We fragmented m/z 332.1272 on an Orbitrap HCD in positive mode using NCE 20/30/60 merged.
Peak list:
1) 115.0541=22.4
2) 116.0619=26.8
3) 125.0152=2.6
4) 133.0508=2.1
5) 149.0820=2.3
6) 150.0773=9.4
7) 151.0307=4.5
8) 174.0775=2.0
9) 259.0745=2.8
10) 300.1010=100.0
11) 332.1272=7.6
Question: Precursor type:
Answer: [M+H]+
Question: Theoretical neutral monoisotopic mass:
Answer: 331.1200
Question: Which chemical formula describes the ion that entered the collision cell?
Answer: C16H19ClN5O+
Question: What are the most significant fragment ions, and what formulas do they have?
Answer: 300.1010 C15H15ClN5+; 116.0619 C9H8+; 115.0541 C9H7+
Question: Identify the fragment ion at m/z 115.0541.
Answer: C9H7+
Question: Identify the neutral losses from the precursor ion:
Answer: CH4O (methanol) to 300.1010
Question: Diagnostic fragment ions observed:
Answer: 125.0152 = chlorobenzyl
Question: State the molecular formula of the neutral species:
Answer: C16H18ClN5O
Question: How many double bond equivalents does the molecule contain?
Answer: 10
Question: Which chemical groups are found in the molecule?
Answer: methoxy; aniline nitrogen; benzene ring; pyrazole; pyrimidine; aryl chloride
Question: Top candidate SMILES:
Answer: COC(C)(CNc1ncnc2c1cnn2C)c1cccc(Cl)c1
